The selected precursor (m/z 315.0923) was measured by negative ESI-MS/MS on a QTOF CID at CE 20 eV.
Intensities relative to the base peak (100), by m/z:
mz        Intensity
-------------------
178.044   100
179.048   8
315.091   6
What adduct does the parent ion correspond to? [M-H]-
Write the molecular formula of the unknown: C15H16N4O2S
Can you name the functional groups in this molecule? amide, furan, thiophene, pyrimidine
Putative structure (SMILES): Cc1nc(N)c2c(C)c(C(=O)NCCc3ccco3)sc2n1
